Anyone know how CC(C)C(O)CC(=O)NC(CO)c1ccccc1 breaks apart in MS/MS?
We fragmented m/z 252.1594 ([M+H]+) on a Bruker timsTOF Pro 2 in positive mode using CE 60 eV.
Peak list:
[77.0388, 1000] [103.0547, 875] [91.0554, 239] [102.0476, 74] [79.0540, 57] [72.0796, 39] [120.0828, 33] [73.0645, 32] [121.0636, 26]
